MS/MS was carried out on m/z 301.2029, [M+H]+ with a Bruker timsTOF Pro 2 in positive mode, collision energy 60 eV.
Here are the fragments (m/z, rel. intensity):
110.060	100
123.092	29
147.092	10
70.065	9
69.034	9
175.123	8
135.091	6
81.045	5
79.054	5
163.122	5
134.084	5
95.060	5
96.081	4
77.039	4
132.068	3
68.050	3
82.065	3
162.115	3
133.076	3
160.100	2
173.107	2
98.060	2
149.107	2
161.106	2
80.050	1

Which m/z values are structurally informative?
70.065 = pyrrolinium (proline/pyrrolidine immonium)
Anyone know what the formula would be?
C17H24N4O
Total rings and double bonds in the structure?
8
Candidate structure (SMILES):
Cc1nc(CN2CCCC2c2nc3c([nH]2)CCCC3)oc1C
